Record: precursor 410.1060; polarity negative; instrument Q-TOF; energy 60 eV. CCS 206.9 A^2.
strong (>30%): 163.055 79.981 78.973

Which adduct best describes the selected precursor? [M-H]-
Neutral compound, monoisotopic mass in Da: 411.1132
Formula: C17H22ClN5O3S
Deduced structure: Cn1ccc(C(NC(=O)N2CCC(S(N)(=O)=O)CC2)c2ccc(Cl)cc2)n1
